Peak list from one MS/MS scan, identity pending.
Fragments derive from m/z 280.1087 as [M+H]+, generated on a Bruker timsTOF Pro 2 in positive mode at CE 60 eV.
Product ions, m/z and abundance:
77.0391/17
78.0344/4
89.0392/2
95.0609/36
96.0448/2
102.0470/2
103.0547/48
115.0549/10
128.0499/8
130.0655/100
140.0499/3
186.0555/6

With [M+H]+ as the ion type, we get M = 280.1087 - 1.0073 = 279.1014.
Accurate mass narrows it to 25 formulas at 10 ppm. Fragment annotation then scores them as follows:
C13H14FN3O3 -1.8 ppm, 100%
C16H13N3O2 +2.3 ppm, 100%
C13H17N3O2S -9.8 ppm, 100%
Tied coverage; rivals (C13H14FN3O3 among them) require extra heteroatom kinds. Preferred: C16H13N3O2, +2.3 ppm, RDBE 12.
Proposed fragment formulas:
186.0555 C11H8NO2+, loss of C5H6N2
130.0655 C9H8N+, loss of C7H6N2O2
128.0499 C9H6N+, loss of C7H8N2O2
95.0609 C5H7N2+, loss of C11H7NO2
77.0391 C6H5+, loss of C10H9N3O2; phenyl
For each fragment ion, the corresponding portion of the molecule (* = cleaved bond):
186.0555 *C(=O)c1c(O)nc2ccccc2c1C
95.0609 *Nc1ccncc1
Output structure Cc1c(C(=O)Nc2ccncc2)c(O)nc2ccccc12, formula C16H13N3O2.
